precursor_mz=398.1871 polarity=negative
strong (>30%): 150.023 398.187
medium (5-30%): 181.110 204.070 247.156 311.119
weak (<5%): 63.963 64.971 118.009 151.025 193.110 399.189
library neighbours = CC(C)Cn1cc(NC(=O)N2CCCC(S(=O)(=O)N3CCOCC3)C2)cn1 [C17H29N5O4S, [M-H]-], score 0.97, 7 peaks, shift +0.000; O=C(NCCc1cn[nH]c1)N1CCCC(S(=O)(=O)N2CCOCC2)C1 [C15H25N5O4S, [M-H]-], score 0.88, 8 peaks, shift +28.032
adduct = [M-H]-
neutral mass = 399.1940
candidate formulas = C17H29N5O4S (+0.9 ppm), C12H27ClF5N7 (+1.8 ppm), C17H30ClN7S (-7.1 ppm), C17H34FNO4S2 (+7.6 ppm), C19H33ClF3NS (-7.7 ppm); 79 CHNOPSFCl formulas within 10 ppm
formula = C17H29N5O4S
fragments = 311.119 C13H19N4O3S-, 247.156 C13H19N4O-, 204.070 C8H14NO3S-, 181.110 C8H13N4O-, 150.023 C4H8NO3S-
groups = sulfonamide; urea; piperidine; morpholine; pyrazole
smiles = O1CCN(S(=O)(=O)C2CCCN(C(=O)Nc3cnn(C(C)(C)C)c3)C2)CC1
instrument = Bruker timsTOF Pro 2
collision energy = stepped 20/40/60 eV
ccs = 198.0
